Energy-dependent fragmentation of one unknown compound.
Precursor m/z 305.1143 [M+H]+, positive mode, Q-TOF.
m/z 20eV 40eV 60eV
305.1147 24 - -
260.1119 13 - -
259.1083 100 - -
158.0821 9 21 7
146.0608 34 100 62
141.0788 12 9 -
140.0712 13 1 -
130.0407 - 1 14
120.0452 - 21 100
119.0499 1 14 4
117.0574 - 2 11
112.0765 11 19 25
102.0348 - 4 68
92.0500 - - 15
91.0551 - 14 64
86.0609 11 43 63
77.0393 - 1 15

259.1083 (C14H15N2O3+) rules the low-energy spectrum, and 120.0452 (C7H6NO+) rules the high-energy one.
1. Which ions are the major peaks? 259.1083 C14H15N2O3+; 158.0821 C7H12NO3+; 146.0608 C9H8NO+; 141.0788 C7H11NO2+; 140.0712 C7H10NO2+; 130.0407 C9H6O+; 120.0452 C7H6NO+; 119.0499 C8H7O+
2. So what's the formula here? C15H16N2O5
3. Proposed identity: 4-[2-(2-cyanophenoxy)propanoyl]morpholine-2-carboxylic acid
4. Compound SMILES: C1CN(C(=O)C(C)Oc2ccccc2C#N)CC(C(=O)O)O1
